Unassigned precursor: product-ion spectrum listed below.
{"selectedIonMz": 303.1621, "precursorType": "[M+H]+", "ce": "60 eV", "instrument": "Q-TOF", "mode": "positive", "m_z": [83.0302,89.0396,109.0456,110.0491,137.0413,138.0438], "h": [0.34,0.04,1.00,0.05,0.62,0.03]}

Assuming [M+H]+, what neutral mass results? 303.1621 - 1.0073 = 302.1548 Da.
Elemental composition C16H19FN4O (+1.8 ppm, RDBE 9), picked from 25 formulas within 10 ppm.
Which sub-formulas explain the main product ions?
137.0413 C8H6FO+, loss of C8H14N4
109.0456 C7H6F+, loss of C9H14N4O; fluorobenzyl
Fragment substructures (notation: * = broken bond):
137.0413 *C(=O)c1cc(C)ccc1F
109.0456 *c1cc(C)ccc1F
Annotated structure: 1-(2-fluoro-5-methylbenzoyl)-4-[(1H-1,2,4-triazol-1-yl)methyl]piperidine (C16H19FN4O), Cc1ccc(F)c(C(=O)N2CCC(Cn3cncn3)CC2)c1
